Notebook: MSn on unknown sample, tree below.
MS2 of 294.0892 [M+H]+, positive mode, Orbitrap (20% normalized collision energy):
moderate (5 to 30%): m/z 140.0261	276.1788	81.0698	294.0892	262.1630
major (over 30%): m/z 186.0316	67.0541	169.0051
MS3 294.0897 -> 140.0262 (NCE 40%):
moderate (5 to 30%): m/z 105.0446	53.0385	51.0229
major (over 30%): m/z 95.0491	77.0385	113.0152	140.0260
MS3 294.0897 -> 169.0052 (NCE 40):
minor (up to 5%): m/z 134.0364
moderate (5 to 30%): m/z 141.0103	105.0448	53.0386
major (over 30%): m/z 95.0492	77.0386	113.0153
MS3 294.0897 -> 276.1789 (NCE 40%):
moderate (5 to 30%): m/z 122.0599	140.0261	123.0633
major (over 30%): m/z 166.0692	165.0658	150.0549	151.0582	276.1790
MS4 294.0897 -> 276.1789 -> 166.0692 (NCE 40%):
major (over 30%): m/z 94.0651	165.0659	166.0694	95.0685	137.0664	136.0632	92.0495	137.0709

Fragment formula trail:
C15H17ClNO3+ -(C8H10O3)-> C7H7ClN+
C15H17ClNO3+ -(C7H11NO)-> C8H6ClO2+
FORMULA: C15H16ClNO3
SMILES: C(=O)(CC1C=CCC1)NC(C(=O)O)c1ccc(Cl)cc1
